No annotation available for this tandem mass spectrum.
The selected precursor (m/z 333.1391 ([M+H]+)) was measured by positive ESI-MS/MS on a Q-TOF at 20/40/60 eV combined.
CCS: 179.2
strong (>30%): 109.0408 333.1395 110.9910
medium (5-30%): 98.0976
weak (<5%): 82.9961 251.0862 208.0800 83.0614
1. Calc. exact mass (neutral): 332.1307
2. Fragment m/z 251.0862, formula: C12H15N2O2S+
3. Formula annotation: C16H20N4O2S
4. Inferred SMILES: Cn1cc(C(=O)NCC2CCN(C(=O)c3ccsc3)CC2)cn1
